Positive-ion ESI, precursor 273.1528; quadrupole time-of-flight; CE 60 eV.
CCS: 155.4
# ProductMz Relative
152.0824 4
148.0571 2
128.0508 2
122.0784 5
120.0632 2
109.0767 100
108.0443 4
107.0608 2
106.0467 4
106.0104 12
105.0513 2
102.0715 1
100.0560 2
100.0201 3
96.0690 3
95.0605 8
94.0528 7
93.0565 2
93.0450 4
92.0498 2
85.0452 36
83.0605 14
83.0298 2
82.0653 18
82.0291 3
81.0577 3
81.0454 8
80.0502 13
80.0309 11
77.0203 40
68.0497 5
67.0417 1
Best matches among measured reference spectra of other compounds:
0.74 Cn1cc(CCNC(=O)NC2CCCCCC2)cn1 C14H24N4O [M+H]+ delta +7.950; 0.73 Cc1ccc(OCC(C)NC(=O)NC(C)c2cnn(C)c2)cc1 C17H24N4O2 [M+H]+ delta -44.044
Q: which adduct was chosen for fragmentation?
[M+H]+
Formulas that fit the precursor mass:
C14H22ClFN2 (-0.1 ppm), C9H19F3N4O2 (-1.8 ppm), C12H18F2N4O (+2.4 ppm), C11H23ClF2N2O (-4.3 ppm), C12H21FN4S (-5.8 ppm); 11 CHNOPSFCl formulas within 10 ppm
What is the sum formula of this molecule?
C12H18F2N4O
Annotated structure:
C(Cc1cnn(C)c1)NC(=O)N1CCCC1C(F)F
